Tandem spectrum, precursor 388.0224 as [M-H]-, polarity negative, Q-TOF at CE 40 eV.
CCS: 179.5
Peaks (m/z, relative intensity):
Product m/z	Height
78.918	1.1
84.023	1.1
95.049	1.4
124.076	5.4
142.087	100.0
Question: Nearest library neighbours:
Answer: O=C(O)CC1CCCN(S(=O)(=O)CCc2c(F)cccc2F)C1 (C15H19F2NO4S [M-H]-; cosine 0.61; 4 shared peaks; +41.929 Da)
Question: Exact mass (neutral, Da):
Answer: 389.0296
Question: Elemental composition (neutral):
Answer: C15H20BrNO4S
Question: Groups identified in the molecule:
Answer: carboxylic acid; sulfonamide; benzene ring; piperidine; aryl bromide
Question: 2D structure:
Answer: O=C(O)CC1CCCN(S(=O)(=O)CCc2ccccc2Br)C1
